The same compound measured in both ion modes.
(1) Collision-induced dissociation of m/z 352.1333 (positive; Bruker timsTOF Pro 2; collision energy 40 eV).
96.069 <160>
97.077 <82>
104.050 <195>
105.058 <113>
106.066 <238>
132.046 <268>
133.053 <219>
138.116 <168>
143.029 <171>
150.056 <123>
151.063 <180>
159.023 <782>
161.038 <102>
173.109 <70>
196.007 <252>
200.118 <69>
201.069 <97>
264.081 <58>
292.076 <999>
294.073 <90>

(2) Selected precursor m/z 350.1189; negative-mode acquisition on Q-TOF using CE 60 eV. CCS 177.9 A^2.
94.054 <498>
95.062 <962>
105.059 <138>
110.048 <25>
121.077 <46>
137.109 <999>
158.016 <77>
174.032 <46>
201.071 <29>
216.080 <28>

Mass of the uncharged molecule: 351.1260 from 352.1333 as [M+H]+; 351.1262 from 350.1189 as [M-H]-.
Question: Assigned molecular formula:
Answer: C16H21N3O4S
Question: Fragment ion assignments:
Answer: from the [M+H]+ precursor, 292.076 C13H14N3O3S+; 196.007 C8H6NO3S+; 133.053 C8H7NO+; 132.046 C8H6NO+; 106.066 C7H8N+
Question: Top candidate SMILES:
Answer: Cc1ccc(NS(=O)(=O)c2c(C)nn(C(C)C)c2C)cc1C(=O)O
